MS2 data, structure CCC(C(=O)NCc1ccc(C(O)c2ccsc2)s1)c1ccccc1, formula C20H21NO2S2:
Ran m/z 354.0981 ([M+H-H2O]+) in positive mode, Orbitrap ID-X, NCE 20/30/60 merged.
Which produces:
m/z (Th)|norm. int.
79.0210|2
91.0538|100
119.0854|44
147.0260|2
174.0370|4
175.0448|4
190.9983|7
208.0249|39
354.0976|35
